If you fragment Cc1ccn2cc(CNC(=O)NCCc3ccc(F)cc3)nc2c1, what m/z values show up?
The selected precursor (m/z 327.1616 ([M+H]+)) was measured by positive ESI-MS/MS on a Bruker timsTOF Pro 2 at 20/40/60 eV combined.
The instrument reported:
> 92.050 ... 0.05
> 119.061 ... 0.23
> 145.077 ... 1.00
> 162.103 ... 0.42
> 188.083 ... 0.11
> 327.162 ... 0.07
Collision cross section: 169.3
